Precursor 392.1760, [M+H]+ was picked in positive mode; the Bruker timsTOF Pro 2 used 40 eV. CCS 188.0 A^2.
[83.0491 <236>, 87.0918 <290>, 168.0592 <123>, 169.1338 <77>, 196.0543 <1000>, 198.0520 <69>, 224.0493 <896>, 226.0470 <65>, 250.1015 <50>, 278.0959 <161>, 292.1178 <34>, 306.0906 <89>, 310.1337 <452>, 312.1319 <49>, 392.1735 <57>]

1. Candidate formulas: C18H25N5O3S (+2.3 ppm), C13H31FN3O5PS (-4.8 ppm), C18H30FNO3S2 (+9.2 ppm); 98 CHNOPSFCl formulas within 10 ppm
2. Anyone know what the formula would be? C18H25N5O3S
3. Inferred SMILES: CC1CC1C(=O)N1CCN(C(=O)Cc2csc(N3CCCNC3=O)n2)CC1
